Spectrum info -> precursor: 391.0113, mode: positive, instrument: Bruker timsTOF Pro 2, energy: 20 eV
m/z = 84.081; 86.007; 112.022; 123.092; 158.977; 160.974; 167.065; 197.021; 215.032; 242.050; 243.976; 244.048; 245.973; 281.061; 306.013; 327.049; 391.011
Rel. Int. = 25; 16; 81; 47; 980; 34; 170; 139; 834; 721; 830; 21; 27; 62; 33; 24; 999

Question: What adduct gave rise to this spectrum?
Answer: [M+H]+
Question: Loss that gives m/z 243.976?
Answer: C5H9NO2S
Question: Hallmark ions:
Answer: 84.081 = tetrahydropyridinium (piperidine type)
Question: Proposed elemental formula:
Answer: C15H16Cl2N2O2S2
Question: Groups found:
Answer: sulfonamide; benzene ring; piperidine; thiazole; aryl chloride
Question: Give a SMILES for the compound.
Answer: O=S(=O)(Cc1c(Cl)cccc1Cl)N1CCCCC1c1nccs1
